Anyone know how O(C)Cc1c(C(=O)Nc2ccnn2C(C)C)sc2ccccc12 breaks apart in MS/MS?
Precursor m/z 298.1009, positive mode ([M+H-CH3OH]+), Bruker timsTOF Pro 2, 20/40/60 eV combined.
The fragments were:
256.054, int 100
298.101, int 52
94.040, int 47
147.027, int 22
228.059, int 17
122.036, int 16
110.036, int 15
211.032, int 3
135.025, int 3
240.035, int 3
103.055, int 2
228.067, int 2
